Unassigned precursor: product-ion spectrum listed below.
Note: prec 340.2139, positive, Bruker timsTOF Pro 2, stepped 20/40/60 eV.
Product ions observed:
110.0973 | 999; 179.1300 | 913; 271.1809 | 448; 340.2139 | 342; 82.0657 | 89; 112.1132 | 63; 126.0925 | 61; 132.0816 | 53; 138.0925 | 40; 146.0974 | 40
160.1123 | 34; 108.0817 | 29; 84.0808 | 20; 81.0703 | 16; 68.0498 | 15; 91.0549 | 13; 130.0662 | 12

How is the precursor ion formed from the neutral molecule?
[M+H]+
Candidate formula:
C19H25N5O
What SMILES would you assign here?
c1cccc2c1CN(C(=O)C(C)N1CCCC1Cn1cncn1)CC2
Which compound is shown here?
1-(1,2,3,4-tetrahydroisoquinolin-2-yl)-2-{2-[(1H-1,2,4-triazol-1-yl)methyl]pyrrolidin-1-yl}propan-1-one
